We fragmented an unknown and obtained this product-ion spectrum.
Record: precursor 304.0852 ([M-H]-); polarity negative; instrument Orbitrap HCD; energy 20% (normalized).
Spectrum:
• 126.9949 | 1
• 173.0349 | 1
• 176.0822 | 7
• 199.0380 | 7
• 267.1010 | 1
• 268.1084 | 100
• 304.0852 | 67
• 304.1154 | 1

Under [M-H]-, neutral M equals 304.0852 + 1.0073 = 305.0925 Da.
5 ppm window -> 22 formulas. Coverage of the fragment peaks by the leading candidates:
C12H20Cl2F3N 0.0 ppm, 93%
C10H17Cl2N7 +0.7 ppm, 87%
C15H16ClN3O2 -2.1 ppm, 100%
C7H18Cl2FN7O -3.0 ppm, 93%
C8H16ClN9S -4.3 ppm, 87%
Result: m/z 126.9949 explained (C6H4ClO-, C15H16ClN3O2); not explained (C12H20Cl2F3N).
Best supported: C15H16ClN3O2, mass error -2.1 ppm, RDBE 9.
Main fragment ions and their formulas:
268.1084 C15H14N3O2-, loss of hydrogen chloride (ClH)
199.0380 C10H5N3O2-, loss of C5H10Cl
176.0822 C9H10N3O-, loss of C6H5ClO
Which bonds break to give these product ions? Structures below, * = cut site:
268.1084 *c1ccc(O)cc1C(=O)Nc1cc(C2CCCC2)[nH]n1
199.0380 *c1cc(NC(=O)c2cc(O)ccc2*)n[nH]1
176.0822 *C(=O)Nc1cc(C2CCCC2)[nH]n1
Compound: O=C(Nc1cc(C2CCCC2)[nH]n1)c1cc(O)ccc1Cl; Formula: C15H16ClN3O2
